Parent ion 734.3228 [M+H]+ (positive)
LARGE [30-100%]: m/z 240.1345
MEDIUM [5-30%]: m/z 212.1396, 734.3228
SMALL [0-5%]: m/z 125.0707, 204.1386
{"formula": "C40H49Cl2N5O4", "precursor_ion": "C40H50Cl2N5O4+", "class": "Phenylpropanoids and polyketides > Stilbenes", "smiles": "CCOc1cc(C(C)(C)C)ccc1C1=NC(C)(c2ccc(Cl)cc2)C(C)(c2ccc(Cl)cc2)N1C(=O)N1CCN(CC(=O)N2CCOCC2)CC1", "instrument": "Orbitrap ID-X", "collision_energy": "NCE 20%"}
